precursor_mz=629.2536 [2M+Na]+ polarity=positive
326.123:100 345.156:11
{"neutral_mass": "303.1331", "formula": "C14H17N5O3", "instrument": "Bruker timsTOF Pro 2", "collision_energy": "20 eV", "ccs": "236.0"}
